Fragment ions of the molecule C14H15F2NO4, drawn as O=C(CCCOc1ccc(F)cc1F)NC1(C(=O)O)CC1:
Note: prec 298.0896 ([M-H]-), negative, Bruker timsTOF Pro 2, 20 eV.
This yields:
- 129.0157(100) (C6H3F2O-)
- 168.0667(55) (C8H10NO3-)
- 100.0394(9) (C4H6NO2-)
- 298.0893(6) (C14H14F2NO4-)
